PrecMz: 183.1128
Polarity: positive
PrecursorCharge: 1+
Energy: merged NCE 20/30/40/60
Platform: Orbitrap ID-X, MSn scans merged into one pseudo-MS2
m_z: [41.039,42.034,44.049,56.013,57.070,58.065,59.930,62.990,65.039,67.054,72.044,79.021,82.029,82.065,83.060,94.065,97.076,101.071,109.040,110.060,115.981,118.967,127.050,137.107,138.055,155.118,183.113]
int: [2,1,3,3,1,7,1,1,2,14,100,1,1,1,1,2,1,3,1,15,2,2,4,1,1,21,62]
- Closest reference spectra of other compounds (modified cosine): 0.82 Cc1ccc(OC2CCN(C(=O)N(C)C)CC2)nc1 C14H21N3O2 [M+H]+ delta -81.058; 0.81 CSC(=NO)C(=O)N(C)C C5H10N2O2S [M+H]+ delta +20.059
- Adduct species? [M+H-H2O]+
- Give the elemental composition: C9H16N2O3
- Fragmentation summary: 155.118 C8H15N2O+; 110.060 C6H8NO+; 72.044 C3H6NO+
- SMILES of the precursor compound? CN(C)C(=O)N1CCCC(C(=O)O)C1
- Give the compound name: 1-(dimethylcarbamoyl)piperidine-3-carboxylic acid
